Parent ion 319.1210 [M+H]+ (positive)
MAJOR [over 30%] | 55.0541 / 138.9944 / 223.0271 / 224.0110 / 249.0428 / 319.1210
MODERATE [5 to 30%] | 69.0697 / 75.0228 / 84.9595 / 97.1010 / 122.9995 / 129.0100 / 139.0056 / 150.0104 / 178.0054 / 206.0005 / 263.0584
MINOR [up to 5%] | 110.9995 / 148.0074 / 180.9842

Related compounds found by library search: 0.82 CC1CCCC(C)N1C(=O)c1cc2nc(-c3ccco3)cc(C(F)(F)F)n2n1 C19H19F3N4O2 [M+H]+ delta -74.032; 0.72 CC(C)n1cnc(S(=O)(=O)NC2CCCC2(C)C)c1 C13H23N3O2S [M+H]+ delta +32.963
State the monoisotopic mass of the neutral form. 318.1135
Which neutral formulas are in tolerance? C17H19ClN2O2 (+0.7 ppm), C7H17ClF2N8O2 (+1.9 ppm), C13H17F3N4S (+3.5 ppm); 28 CHNOPSFCl formulas within 5 ppm
Formula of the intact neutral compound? C17H19ClN2O2
Interpreted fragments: 249.0428 C12H10ClN2O2+; 223.0271 C10H8ClN2O2+; 55.0541 C4H7+
Structure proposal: c1(C(=O)N2C(C)CCCC2C)cc(-c2ccccc2Cl)on1
Which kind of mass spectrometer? Orbitrap ID-X, MSn scans merged into one pseudo-MS2
Energy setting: stepped or merged NCE 20/30/40/60
